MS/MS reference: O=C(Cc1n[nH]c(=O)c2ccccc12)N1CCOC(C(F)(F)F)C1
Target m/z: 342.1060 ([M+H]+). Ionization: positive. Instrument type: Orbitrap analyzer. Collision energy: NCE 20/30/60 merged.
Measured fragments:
(95.0490 6)
(103.0540 77)
(131.0490 12)
(131.0603 8)
(132.0443 3)
(156.0630 10)
(159.0553 100)
(187.0503 49)
(342.1062 45)
